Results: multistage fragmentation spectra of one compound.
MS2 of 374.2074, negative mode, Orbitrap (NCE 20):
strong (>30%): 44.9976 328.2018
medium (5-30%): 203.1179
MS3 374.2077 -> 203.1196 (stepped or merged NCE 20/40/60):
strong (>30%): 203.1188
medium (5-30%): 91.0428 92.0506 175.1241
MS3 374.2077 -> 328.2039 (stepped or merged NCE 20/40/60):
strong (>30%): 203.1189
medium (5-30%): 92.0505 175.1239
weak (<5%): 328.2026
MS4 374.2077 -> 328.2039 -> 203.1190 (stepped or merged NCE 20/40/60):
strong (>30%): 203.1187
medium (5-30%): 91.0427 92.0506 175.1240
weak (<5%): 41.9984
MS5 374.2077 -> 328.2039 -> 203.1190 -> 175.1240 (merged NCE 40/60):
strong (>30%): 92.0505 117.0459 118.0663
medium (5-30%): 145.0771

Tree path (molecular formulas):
C20H28N3O4- -(C8H13NO3)-> C12H15N2O-
C20H28N3O4- -(CH2O2)-> C19H26N3O2- -(C7H11NO)-> C12H15N2O- -(CO)-> C11H15N2-
{"adduct": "[M+HCOO]-", "formula": "C19H27N3O2", "name": "N-cyclohexyl-N'-[3-(1-piperidinylcarbonyl)phenyl]urea", "smiles": "O=C(Nc1cccc(C(=O)N2CCCCC2)c1)NC1CCCCC1"}
